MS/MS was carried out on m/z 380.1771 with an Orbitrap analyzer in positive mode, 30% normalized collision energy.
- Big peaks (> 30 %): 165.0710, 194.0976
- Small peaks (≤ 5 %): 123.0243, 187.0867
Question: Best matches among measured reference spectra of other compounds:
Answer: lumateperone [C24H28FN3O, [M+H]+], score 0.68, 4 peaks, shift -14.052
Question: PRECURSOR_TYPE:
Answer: [M+H]+
Question: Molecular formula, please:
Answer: C22H22FN3O2
Question: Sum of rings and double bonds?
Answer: 13
Question: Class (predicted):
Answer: Organooxygen compounds / Carbonyl compounds
Question: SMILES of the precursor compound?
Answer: O=C(CCCN1CC=C(n2c(=O)[nH]c3ccccc32)CC1)c1ccc(F)cc1
Question: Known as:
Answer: droperidol
